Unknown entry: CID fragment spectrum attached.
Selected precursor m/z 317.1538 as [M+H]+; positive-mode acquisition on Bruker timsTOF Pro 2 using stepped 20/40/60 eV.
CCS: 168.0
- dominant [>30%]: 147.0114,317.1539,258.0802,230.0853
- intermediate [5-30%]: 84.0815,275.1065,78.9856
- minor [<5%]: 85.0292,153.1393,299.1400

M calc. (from [M+H]+): 317.1538 - 1.0073 = 316.1465 Da
Elemental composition C14H24N2O4S (+2.7 ppm, RDBE 4), picked from 43 formulas within 10 ppm.
How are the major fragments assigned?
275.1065 C11H19N2O4S+, loss of propene (C3H6)
258.0802 C11H16NO4S+, loss of C3H9N
230.0853 C10H16NO3S+, loss of C4H9NO
153.1393 C9H17N2+, loss of C5H8O4S
147.0114 C5H7O3S+, loss of C9H18N2O
84.0815 C5H10N+, loss of C9H15NO4S
78.9856 CH3O2S+, loss of C13H22N2O2
Spectrum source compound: CC(C)N1C(=O)CN(C(=O)C2(S(C)(=O)=O)CC2)CC1(C)C, C14H24N2O4S.
